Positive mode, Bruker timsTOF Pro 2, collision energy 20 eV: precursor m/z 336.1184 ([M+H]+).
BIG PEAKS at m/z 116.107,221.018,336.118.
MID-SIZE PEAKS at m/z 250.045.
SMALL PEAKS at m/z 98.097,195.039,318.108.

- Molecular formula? C16H18FN3O2S
- Annotated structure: CC(C)(O)C1CN(C(=O)Nc2ncc(-c3ccccc3F)s2)C1
